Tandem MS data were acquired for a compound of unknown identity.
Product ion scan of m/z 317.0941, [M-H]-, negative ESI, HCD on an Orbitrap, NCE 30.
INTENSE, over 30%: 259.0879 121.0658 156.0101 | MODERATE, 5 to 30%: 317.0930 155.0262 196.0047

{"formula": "C16H15FN2O4", "smiles": "CCc1ccc(OCC(=O)Nc2ccc(F)c([N+](=O)[O-])c2)cc1"}
